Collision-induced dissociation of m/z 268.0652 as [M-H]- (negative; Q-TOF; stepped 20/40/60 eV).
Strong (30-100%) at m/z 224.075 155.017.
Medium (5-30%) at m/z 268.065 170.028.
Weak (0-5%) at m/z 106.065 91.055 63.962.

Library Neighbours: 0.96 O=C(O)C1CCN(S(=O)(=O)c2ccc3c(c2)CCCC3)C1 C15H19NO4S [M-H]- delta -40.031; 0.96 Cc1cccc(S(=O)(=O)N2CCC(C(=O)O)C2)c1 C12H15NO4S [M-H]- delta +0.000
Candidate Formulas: C12H15NO4S (+1.1 ppm), C9H16FNO5S (-3.1 ppm), C10H18ClFNO2P (-8.5 ppm), C16H7N5 (+8.7 ppm); 23 CHNOPSFCl formulas within 10 ppm
Formula: C12H15NO4S
Rdbe: 6
Smiles: c1cc(C)ccc1S(=O)(=O)N1CCC(C(=O)O)C1
Name: 1-(4-methylbenzenesulfonyl)pyrrolidine-3-carboxylic acid
